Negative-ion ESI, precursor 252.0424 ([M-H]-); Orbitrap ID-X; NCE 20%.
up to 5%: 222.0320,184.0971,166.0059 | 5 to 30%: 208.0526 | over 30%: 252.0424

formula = C12H12ClNO3
fragments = 222.0320 C11H9ClNO2-, 208.0526 C11H11ClNO-, 166.0059 C8H5ClNO-
smiles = O=C(O)C1CC(=O)N(Cc2ccccc2Cl)C1
